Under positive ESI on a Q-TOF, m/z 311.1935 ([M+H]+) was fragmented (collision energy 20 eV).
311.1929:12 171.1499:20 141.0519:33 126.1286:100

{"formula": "C17H24F2N2O", "groups": "amide, primary amine, benzene ring, aryl fluoride", "smiles": "C(=O)(NC(C)c1ccc(F)c(F)c1)C(N)CC1CCCCC1", "name": "2-amino-3-cyclohexyl-N-[1-(3,4-difluorophenyl)ethyl]propanamide"}
